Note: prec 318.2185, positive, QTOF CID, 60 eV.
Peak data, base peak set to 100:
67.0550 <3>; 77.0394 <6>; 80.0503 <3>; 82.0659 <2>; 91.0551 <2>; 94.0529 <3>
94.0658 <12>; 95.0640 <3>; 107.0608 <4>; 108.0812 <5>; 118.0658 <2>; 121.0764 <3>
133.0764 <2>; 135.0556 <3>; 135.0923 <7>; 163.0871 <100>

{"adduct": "[M+H]+", "precursor_ion": "C18H28N3O2+", "fragments": "163.0871 C9H11N2O+, 135.0923 C8H11N2+, 94.0658 C6H8N+", "formula": "C18H27N3O2", "rdbe": "7", "groups": "amide, imidazole", "smiles": "CCOC1CC(NC(=O)c2nc(C)n3c2CCCC3)C12CCC2", "name": "N-{3-ethoxyspiro[3.3]heptan-1-yl}-3-methyl-5H,6H,7H,8H-imidazo[1,5-a]pyridine-1-carboxamide"}
